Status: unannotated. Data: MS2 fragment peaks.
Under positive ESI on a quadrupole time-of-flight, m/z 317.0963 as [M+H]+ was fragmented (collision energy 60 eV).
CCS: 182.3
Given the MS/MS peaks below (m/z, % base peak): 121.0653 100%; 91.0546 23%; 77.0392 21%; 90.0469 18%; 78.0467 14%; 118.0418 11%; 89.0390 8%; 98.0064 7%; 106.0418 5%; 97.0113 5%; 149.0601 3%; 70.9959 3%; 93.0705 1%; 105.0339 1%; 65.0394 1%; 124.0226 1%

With [M+H]+ as the ion type, we get M = 317.0963 - 1.0073 = 316.0890.
Accurate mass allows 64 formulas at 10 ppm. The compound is C16H16N2O3S (+2.7 ppm, 10 rings plus double bonds).
Fragment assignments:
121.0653 C8H9O+, loss of C8H8N2O2S
91.0546 C7H7+, loss of C9H10N2O3S; benzyl/tropylium
90.0469 C7H6+, loss of C9H11N2O3S
78.0467 C6H6+, loss of C10H11N2O3S
77.0392 C6H5+, loss of C10H12N2O3S; phenyl
Candidate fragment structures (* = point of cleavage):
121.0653 *Cc1ccc(C(*)=O)cc1
91.0546 *Cc1ccc(*)cc1
90.0469 *Cc1ccc(*)cc1
78.0467 *c1ccc(*)cc1
Result: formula C16H16N2O3S, SMILES O(C)C(=O)c1ccc(CNC(=O)c2scnc2C2CC2)cc1
